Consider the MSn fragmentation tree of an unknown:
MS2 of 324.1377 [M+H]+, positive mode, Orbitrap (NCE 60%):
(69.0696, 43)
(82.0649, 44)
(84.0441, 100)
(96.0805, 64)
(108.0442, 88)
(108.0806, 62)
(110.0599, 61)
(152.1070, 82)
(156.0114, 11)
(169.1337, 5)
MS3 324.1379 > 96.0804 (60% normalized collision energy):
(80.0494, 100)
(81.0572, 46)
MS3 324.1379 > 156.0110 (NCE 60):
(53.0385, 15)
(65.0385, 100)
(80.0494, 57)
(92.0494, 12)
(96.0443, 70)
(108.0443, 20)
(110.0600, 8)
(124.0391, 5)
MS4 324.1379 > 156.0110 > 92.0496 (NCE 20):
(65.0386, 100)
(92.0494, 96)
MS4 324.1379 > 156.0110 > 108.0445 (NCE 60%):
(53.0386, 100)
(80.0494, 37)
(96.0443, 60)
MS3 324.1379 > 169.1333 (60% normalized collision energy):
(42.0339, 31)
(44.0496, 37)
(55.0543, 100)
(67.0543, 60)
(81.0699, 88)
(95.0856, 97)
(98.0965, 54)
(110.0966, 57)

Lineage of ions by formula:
C15H22N3O3S+ -(C9H12N2O3S)-> C6H10N+
C15H22N3O3S+ -(C9H16N2O)-> C6H6NO2S+ -(O2S)-> C6H6N+
C15H22N3O3S+ -(C9H16N2O)-> C6H6NO2S+ -(OS)-> C6H6NO+
C15H22N3O3S+ -(C6H5NO2S)-> C9H17N2O+
{"formula": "C15H21N3O3S", "smiles": "O=C(NS(=O)(=O)Cc1ccccn1)C1CC1C1CCNCC1"}
